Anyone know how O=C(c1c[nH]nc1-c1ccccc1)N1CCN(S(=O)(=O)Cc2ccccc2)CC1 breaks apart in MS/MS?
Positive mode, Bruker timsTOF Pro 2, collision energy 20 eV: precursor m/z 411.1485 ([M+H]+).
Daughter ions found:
strong (>30%): 171.0557
medium (5-30%): 91.0547 261.1030 347.1872 411.1489
weak (<5%): 113.0712 177.1389 241.1011
Ion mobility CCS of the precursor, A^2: 193.2
